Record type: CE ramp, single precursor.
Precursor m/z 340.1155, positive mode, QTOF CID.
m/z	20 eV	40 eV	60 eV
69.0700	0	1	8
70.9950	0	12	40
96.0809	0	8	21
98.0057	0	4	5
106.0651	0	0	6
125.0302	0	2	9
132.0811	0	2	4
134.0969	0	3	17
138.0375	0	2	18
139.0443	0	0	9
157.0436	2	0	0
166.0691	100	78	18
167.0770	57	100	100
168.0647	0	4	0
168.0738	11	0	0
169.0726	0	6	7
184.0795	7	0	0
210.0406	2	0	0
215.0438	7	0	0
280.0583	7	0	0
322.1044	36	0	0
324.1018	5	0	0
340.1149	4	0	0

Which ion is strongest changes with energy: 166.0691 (C9H12NS+) at the low end, 167.0770 (C9H13NS+) at the high end.
ADDUCT	[M+H]+
FRAGMENTS	322.1044 C15H20N3OS2+; 167.0770 C9H13NS+; 166.0691 C9H12NS+; 138.0375 C7H8NS+
FORMULA	C15H21N3O2S2
SMILES	CC(C)c1noc(CS(=O)Cc2csc(C3CCCC3)n2)n1
